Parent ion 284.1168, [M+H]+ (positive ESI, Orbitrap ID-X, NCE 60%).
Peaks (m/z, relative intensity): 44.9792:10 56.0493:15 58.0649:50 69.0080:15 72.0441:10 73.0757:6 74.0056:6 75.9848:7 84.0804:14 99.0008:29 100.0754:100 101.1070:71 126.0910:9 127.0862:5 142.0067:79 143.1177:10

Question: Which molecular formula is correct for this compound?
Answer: C11H17N5O2S
Question: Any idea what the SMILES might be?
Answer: CC(=O)N1CCCN(C(=O)Nc2nnc(C)s2)CC1
